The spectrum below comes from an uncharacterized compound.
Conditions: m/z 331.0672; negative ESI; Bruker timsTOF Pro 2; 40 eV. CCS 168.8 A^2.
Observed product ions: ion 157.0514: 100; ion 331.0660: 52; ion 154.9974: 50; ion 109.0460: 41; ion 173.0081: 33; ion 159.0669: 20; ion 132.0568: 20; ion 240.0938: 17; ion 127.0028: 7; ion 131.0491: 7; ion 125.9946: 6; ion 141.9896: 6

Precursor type [M-H]-; M(neutral) = 331.0672 + 1.0073 = 332.0745 Da.
88 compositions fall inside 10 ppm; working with C15H13FN4O2S (+0.5 ppm; RDBE 11).
Given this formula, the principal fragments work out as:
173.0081 C7H6FO2S-, loss of C8H6N4
159.0669 C8H7N4-, loss of C7H5FO2S
157.0514 C8H5N4-, loss of C7H7FO2S
154.9974 C7H4FOS-, loss of C8H8N4O
127.0028 C6H4FS-, loss of C9H8N4O2
125.9946 C6H3FS-, loss of C9H9N4O2
109.0460 C7H6F-, loss of C8H6N4O2S
Formula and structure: C15H13FN4O2S; Cc1cc(F)ccc1S(=O)(=O)Nc1cccnc1-n1cccn1
